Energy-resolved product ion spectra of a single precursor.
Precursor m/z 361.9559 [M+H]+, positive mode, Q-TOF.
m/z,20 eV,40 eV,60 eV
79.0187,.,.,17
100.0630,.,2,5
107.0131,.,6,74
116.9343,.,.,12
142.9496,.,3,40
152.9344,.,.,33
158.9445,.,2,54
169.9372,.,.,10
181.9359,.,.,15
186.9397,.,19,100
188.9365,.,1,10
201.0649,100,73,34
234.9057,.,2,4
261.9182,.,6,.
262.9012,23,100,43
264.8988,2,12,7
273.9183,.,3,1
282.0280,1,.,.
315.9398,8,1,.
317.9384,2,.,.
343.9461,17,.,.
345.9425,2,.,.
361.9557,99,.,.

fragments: 343.9461 C9H7BrN5O3S+; 262.9012 C7H4BrO4S+; 152.9344 C6H2Br+
formula: C9H8BrN5O4S
smiles: Cn1nnc(NS(=O)(=O)c2ccc(Br)c(C(=O)O)c2)n1
